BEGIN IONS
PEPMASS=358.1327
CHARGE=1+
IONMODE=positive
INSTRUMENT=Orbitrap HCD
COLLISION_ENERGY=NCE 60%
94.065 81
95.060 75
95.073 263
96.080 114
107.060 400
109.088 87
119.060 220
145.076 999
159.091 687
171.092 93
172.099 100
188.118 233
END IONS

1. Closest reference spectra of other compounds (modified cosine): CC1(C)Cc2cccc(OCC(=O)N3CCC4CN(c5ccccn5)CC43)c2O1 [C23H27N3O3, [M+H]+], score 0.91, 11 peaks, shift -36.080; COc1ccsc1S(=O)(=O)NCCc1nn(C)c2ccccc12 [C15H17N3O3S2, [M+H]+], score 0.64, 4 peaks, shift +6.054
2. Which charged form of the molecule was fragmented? [M+H]+
3. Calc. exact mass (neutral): 357.1244
4. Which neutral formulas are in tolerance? C14H23ClF3N3S (+0.3 ppm), C17H19N5O2S (-1.5 ppm), C19H20ClN3O2 (+2.9 ppm), C25H15N3 (-3.3 ppm); 36 CHNOPSFCl formulas within 5 ppm
5. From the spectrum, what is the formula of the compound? C19H20ClN3O2
6. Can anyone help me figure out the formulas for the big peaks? 159.091 C10H11N2+; 145.076 C9H9N2+; 107.060 C6H7N2+
7. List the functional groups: amide, benzene ring, pyridine, pyrrolidine, aryl chloride
8. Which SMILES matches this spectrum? Clc1ccc(OCC(=O)N2CCC3CN(c4ccccn4)CC32)cc1
